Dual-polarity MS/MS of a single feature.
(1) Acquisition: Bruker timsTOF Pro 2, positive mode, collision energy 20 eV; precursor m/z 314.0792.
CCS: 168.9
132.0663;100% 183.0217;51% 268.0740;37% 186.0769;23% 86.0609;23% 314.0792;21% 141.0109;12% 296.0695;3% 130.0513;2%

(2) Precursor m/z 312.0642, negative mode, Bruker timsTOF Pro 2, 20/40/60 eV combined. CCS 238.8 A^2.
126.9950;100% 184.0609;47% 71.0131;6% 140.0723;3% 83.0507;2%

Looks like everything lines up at 313.0719 from 314.0792 as [M+H]+; 313.0715 from 312.0642 as [M-H]- neutral.
Formula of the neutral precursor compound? C14H16ClNO5. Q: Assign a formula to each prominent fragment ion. from the [M+H]+ precursor, 268.0740 C13H15ClNO3+; 186.0769 C8H12NO4+; 183.0217 C9H8ClO2+; 132.0663 C5H10NO3+; 86.0609 C4H8NO+. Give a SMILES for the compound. O=C(O)C1COCCN1C(=O)CCOc1ccccc1Cl.
